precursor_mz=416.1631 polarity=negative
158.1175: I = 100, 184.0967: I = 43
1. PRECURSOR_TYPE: [M+Cl]-
2. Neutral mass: 381.1940
3. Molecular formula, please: C23H27NO4
4. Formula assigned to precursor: C23H27ClNO4-
5. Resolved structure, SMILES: CCCCCCC(NC(=O)OCC1c2ccccc2-c2ccccc21)C(=O)O
6. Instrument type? Orbitrap ID-X
7. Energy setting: NCE 15%
